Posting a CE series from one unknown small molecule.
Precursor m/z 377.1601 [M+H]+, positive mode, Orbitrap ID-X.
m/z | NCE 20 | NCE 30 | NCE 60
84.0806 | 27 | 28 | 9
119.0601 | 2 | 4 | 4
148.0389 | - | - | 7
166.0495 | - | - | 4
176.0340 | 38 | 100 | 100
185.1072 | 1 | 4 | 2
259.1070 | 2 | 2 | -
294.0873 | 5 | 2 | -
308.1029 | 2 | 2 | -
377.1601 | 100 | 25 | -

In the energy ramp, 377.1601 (C21H21N4O3+) starts as the base peak and 176.0340 (C9H6NO3+) ends as it.
Fragments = 176.0340 C9H6NO3+, 84.0806 C5H10N+
Formula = C21H20N4O3
Smiles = O=C1COc2ccc(C(=O)N3CCCCC3c3nc4ccccc4[nH]3)cc2N1
